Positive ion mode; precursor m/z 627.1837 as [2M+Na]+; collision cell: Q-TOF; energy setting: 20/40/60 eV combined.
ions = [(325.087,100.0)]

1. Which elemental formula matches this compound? C15H12F2N4O
2. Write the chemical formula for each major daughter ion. 325.087 C15H12F2N4NaO+
